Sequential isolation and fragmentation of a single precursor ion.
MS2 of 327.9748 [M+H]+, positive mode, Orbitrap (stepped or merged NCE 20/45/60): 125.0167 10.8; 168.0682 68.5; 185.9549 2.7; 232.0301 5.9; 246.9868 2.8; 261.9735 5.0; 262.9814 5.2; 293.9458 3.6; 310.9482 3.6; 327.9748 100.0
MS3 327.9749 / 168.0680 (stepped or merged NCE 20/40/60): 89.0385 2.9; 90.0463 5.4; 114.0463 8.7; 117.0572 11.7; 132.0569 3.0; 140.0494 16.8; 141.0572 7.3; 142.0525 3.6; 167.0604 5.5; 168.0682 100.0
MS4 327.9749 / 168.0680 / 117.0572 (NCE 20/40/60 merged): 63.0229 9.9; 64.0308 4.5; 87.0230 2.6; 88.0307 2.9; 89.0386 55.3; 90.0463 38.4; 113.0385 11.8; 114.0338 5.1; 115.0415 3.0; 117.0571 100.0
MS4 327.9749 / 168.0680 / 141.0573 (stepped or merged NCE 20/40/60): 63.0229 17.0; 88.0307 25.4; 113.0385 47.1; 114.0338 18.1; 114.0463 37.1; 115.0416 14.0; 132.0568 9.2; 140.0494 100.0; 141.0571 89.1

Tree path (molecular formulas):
C11H11BrN3O2S+, minus BrH3NO2S gives C11H8N2+, minus C3HN gives C8H7N+
C11H11BrN3O2S+, minus BrH3NO2S gives C11H8N2+, minus CHN gives C10H7N+
Question: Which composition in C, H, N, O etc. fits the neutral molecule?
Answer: C11H10BrN3O2S
Question: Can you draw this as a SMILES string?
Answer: NS(=O)(=O)c1cnccc1Nc1cccc(Br)c1
